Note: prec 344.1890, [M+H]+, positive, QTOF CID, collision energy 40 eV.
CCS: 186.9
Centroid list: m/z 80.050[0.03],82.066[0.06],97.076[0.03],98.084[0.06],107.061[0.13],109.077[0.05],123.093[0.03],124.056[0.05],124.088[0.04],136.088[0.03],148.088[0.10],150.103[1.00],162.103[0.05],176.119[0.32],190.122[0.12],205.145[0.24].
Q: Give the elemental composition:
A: C18H22FN5O
Q: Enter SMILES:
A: Cc1cnc(C)c(N2CCN(CC(=O)Nc3ccc(F)cc3)CC2)n1
